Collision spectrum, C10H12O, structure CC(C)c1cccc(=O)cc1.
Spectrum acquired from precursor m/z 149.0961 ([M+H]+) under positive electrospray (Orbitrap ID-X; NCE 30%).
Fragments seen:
55.054,0.42 91.054,0.13 107.049,1.00 121.065,0.11 133.065,0.06 134.073,0.15 149.096,0.58
